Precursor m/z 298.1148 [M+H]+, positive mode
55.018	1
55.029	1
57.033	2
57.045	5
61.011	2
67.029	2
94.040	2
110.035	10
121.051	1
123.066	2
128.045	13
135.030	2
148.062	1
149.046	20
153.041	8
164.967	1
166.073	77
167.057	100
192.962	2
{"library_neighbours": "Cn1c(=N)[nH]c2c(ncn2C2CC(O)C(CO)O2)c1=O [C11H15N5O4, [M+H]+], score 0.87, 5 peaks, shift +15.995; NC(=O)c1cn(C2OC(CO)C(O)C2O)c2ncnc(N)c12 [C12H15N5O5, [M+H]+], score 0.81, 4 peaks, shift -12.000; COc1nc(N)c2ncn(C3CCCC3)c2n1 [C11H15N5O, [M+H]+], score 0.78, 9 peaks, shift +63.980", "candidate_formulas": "C11H15N5O5 (+0.7 ppm), C9H17F2N5O2S (+1.4 ppm), C11H23NO4S2 (+2.3 ppm), C14H20ClN3S (+3.0 ppm), C13H25Cl2NS (-3.2 ppm); 16 CHNOPSFCl formulas within 5 ppm", "formula": "C11H15N5O5", "class": "Purine nucleosides", "name": "N2-methyl-guanosine", "smiles": "CNc1nc(=O)c2ncn(C3OC(CO)C(O)C3O)c2[nH]1", "reported_from": "Lactobacillus acidophilus", "instrument": "Orbitrap ID-X", "collision_energy": "NCE 60"}
